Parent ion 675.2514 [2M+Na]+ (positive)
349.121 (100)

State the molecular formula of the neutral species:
C15H22N2O4S
Identify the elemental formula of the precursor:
C30H44N4NaO8S2+
MS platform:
Bruker timsTOF Pro 2
CE:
20/40/60 eV combined
CCS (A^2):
258.1
